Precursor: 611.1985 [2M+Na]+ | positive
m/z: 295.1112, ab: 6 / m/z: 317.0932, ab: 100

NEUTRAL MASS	294.1038
FORMULA	C14H18N2O3S
FRAGMENTS	317.0932 C14H18N2NaO3S+
INSTRUMENT	Bruker timsTOF Pro 2
COLLISION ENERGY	20 eV
CCS	243.0
